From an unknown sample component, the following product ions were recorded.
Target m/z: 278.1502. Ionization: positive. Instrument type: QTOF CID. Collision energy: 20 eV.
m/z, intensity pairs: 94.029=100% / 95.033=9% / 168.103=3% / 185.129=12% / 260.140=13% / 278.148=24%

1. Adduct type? [M+H]+
2. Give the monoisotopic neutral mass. 277.1426
3. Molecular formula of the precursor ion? C14H20N3O3+
4. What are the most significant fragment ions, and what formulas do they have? 260.140 C14H18N3O2+; 185.129 C9H17N2O2+; 168.103 C9H14NO2+; 94.029 C5H4NO+
5. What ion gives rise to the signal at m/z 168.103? C9H14NO2+
6. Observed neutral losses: H2O (water) to 260.140
7. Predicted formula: C14H19N3O3
8. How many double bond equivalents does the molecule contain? 7
9. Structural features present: amide; lactam
10. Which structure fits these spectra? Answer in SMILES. O=C1CCC(NC(=O)c2cc[nH]c2)C(C2CCCO2)N1
